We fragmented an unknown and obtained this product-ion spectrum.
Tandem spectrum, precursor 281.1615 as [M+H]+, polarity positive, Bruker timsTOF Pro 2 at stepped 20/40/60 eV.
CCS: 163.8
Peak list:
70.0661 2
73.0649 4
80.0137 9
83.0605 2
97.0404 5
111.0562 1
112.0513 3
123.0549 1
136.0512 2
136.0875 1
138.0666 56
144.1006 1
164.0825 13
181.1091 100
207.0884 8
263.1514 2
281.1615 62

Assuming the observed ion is [M+H]+, M is 281.1615 - 1.0073 = 280.1542 Da.
Tolerance 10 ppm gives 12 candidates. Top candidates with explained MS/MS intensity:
C13H20N4O3 +2.4 ppm, 100%
C11H25N2O4P -3.5 ppm, 92%
C11H17FN8 -6.4 ppm, 91%
Selected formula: C13H20N4O3 (error +2.4 ppm, RDBE 6).
Interpreting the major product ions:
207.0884 C9H11N4O2+, loss of C4H10O
181.1091 C8H13N4O+, loss of C5H8O2
164.0825 C8H10N3O+, loss of C5H11NO2
138.0666 C6H8N3O+, loss of C7H13NO2
97.0404 C4H5N2O+, loss of C9H16N2O2
80.0137 C4H2NO+, loss of C9H19N3O2
73.0649 C4H9O+, loss of C9H12N4O2
These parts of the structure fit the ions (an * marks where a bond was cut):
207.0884 *C(=O)N1CCN(c2ccc(=O)[nH]n2)CC1
181.1091 *N1CCN(c2ccc(=O)[nH]n2)CC1
164.0825 *CCN(CC*)c1ccc(=O)[nH]n1
97.0404 *c1ccc(=O)[nH]n1
Formula C13H20N4O3 - structure CC(C)C(O)C(=O)N1CCN(c2ccc(=O)[nH]n2)CC1.
Stereochemistry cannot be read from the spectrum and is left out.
